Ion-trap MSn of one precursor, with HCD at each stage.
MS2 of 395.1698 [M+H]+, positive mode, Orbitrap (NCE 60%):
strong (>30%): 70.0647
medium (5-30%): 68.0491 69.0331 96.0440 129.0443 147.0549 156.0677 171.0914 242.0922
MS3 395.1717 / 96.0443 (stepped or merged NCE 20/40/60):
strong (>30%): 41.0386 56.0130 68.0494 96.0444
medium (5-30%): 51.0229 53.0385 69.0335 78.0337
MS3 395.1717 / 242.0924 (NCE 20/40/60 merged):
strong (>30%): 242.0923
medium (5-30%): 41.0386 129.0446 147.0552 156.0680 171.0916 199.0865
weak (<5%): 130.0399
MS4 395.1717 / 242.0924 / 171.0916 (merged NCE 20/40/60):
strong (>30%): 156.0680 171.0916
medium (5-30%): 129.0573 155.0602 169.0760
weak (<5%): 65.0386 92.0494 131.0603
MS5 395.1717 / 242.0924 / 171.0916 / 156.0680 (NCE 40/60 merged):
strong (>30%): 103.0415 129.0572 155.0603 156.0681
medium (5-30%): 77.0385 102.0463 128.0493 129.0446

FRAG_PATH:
C21H23N4O4+, minus C16H17N3O3 gives C5H6NO+
C21H23N4O4+, minus C8H11NO2 gives C13H12N3O2+, minus C2HNO2 gives C11H11N2+, minus CH3 gives C10H8N2+
{"formula": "C21H22N4O4", "smiles": "COc1cccc(NC(=O)N2CCC(Oc3cnc4ccccc4n3)C2)c1OC", "name": "N-(2,3-dimethoxyphenyl)-3-(quinoxalin-2-yloxy)pyrrolidine-1-carboxamide"}
